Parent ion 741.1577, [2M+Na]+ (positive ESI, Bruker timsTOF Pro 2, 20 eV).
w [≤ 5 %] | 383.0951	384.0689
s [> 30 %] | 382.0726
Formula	C18H15ClFN3O2
